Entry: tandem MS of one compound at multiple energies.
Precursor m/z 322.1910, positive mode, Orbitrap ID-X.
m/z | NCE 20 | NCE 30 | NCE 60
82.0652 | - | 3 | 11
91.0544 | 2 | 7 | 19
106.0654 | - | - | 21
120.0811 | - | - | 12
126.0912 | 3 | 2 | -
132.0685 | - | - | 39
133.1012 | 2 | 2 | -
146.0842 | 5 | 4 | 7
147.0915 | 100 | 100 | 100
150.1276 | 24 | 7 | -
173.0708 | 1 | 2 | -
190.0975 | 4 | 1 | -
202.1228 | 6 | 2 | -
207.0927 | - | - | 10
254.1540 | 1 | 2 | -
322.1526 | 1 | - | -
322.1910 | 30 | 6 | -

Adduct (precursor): [M+H]+. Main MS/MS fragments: 150.1276 C10H16N+, 147.0915 C9H11N2+, 132.0685 C8H8N2+, 91.0544 C7H7+, 82.0652 C5H8N+. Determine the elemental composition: C20H23N3O. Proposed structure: CC(CCc1ccccc1)NC(=O)Nc1cn(C)c2ccccc12.
